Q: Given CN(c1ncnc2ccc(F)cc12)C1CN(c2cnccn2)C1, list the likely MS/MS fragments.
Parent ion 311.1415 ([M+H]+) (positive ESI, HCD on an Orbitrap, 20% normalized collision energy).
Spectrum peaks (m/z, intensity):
ABUNDANT [30-100%]: 134.0710 [C7H8N3+] 311.1414 [C16H16FN6+]
LESS ABUNDANT [5-30%]: 163.0664 163.0976 [C8H11N4+] 178.0774 [C9H9FN3+] 204.0931 [C11H11FN3+] 216.0932 [C12H11FN3+]
LOW ABUNDANCE [0-5%]: 120.0554 [C6H6N3+]
